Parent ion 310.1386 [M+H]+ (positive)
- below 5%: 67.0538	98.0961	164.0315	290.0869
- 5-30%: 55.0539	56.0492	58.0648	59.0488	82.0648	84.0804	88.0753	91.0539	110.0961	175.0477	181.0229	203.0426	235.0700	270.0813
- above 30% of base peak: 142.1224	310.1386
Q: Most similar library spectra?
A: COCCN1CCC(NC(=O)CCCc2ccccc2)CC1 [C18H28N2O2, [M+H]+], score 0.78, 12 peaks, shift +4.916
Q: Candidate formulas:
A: C9H19F4N3O4 (+0.5 ppm), C15H20FN3OS (+0.7 ppm), C9H20ClN7O3 (-0.9 ppm), C18H19N3S (+4.4 ppm), C13H25FNO2PS (-4.7 ppm); 14 CHNOPSFCl formulas within 5 ppm
Q: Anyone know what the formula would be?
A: C15H20FN3OS
Q: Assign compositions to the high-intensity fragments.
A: 235.0700 C12H12FN2S+, 142.1224 C8H16NO+, 91.0539 C7H7+, 88.0753 C4H10NO+, 84.0804 C5H10N+, 59.0488 C3H7O+, 56.0492 C3H6N+, 55.0539 C4H7+
Q: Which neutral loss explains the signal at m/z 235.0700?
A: C3H9NO
Q: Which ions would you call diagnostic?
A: 84.0804 = tetrahydropyridinium (piperidine type)
Q: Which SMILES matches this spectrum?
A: COCCN1CCC(Nc2nc3cccc(F)c3s2)CC1
Q: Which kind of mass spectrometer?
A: Orbitrap ID-X
Q: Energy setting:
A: stepped or merged NCE 20/30/60
